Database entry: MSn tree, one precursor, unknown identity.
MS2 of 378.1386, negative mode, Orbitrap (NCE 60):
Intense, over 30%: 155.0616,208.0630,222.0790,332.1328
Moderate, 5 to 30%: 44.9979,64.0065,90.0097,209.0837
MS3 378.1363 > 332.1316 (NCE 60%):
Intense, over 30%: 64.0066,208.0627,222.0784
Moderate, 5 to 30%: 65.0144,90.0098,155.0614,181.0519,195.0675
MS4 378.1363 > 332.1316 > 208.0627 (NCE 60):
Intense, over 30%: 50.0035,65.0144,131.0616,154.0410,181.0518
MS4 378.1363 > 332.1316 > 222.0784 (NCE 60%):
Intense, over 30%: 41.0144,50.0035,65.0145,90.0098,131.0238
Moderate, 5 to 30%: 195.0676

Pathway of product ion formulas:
C20H17FN5O2- -(CH2O2)-> C19H15FN5- -(C8H9F)-> C11H6N5-
C20H17FN5O2- -(CH2O2)-> C19H15FN5- -(C7H7F)-> C12H8N5-
- In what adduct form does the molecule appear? [M+HCOO]-
- Determine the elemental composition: C19H16FN5
- 2D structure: Cc1ccccc1-n1ncc2c(NCc3ccc(F)cc3)ncnc21
